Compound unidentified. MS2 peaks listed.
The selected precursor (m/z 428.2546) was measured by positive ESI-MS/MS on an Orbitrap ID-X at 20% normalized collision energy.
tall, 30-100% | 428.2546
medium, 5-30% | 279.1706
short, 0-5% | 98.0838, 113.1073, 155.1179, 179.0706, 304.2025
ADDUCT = [M+H]+
NEUTRAL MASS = 427.2471
PRECURSOR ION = C24H34N3O4+
FRAGMENTS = 279.1706 C15H23N2O3+; 155.1179 C8H15N2O+
FORMULA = C24H33N3O4
RDBE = 10
CLASS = Phenol ethers / Anisoles
GROUPS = amide, alcohol, methoxy, tertiary amine, benzene ring, piperazine
SMILES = c1(C)cccc(C)c1NC(=O)CN1CCN(CC(O)COc2ccccc2OC)CC1
NAME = ranolazine
